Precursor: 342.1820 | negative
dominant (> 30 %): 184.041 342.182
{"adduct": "[M-H]-", "formula": "C19H25N3O3", "fragments": "184.041 C11H6NO2-", "smiles": "COC1CC(CN(C)C(=O)Cc2cc3ccccc3[nH]c2=O)N(C)C1", "instrument": "Bruker timsTOF Pro 2", "collision_energy": "20 eV", "ccs": "180.0"}
